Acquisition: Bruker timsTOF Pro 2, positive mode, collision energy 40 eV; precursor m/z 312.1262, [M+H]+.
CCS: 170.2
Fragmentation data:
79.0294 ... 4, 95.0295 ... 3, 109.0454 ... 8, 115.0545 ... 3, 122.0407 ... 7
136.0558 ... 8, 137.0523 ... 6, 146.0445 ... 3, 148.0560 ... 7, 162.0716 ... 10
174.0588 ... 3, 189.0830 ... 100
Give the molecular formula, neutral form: C16H14FN5O. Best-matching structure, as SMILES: O=C(NCCc1ccn(-c2ccc(F)cc2)n1)c1cnccn1.
